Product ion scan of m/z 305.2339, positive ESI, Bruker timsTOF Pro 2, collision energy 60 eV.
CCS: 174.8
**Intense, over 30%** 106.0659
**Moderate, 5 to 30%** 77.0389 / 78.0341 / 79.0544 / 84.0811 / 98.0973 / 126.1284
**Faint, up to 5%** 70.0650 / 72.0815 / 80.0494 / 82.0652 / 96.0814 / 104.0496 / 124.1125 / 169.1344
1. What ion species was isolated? [M+H]+
2. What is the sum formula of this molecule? C17H28N4O
3. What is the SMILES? CCCN1CCC(NC(=O)N(C)C(C)c2cccnc2)CC1
